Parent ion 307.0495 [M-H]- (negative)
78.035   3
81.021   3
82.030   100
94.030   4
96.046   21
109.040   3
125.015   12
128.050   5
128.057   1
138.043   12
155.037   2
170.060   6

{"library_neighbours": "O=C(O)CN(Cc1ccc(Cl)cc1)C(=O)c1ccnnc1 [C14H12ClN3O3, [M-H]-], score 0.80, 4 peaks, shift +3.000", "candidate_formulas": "C13H5FN8O (-0.8 ppm), C14H13ClN2O4 (+1.3 ppm), C18H7F3N2 (+2.1 ppm); 79 CHNOPSFCl formulas within 10 ppm", "formula": "C14H13ClN2O4", "precursor_ion": "C14H12ClN2O4-", "fragments": "138.043 C6H6N2O2-, 94.030 C5H4NO-, 82.030 C4H4NO-", "smiles": "Cc1cc(C(=O)N(CC(=O)O)Cc2ccccc2Cl)no1", "name": "2-{N-[(2-chlorophenyl)methyl]-1-(5-methyl-1,2-oxazol-3-yl)formamido}acetic acid", "instrument": "Bruker timsTOF Pro 2", "collision_energy": "40 eV", "ccs": "173.0"}
